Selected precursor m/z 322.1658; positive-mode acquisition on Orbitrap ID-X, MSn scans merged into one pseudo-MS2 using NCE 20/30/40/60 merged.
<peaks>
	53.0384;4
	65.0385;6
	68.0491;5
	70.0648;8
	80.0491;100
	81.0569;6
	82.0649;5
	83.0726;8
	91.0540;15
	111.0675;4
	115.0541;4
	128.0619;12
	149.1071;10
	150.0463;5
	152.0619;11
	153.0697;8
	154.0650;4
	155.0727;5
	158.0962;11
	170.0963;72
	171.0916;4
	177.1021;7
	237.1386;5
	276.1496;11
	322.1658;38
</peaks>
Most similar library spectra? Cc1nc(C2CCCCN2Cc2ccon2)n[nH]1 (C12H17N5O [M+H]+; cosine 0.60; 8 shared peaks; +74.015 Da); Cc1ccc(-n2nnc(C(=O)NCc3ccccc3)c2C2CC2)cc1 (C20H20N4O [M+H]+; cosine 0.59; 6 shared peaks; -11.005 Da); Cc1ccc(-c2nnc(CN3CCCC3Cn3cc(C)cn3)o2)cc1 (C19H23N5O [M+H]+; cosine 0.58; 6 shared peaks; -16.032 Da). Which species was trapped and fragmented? [M+H]+. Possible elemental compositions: C18H27NS2 (+0.1 ppm), C18H19N5O (-1.4 ppm), C15H28FNOS2 (-3.5 ppm); 12 CHNOPSFCl formulas within 5 ppm. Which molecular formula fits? C18H19N5O. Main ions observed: 149.1071 C9H13N2+, 80.0491 C5H6N+, 70.0648 C4H8N+. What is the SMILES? C1CN(C(=O)Cn2cccc2)CC1n1cc(-c2ccccc2)nn1.
